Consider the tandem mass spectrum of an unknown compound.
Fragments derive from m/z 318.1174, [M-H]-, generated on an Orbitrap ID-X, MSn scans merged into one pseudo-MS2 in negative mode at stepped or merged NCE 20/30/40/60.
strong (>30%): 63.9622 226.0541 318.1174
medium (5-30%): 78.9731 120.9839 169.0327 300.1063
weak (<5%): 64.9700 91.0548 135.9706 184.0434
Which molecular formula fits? C17H21NO3S
In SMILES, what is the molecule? Cc1cccc(CS(=O)(=O)NCC(O)Cc2ccccc2)c1
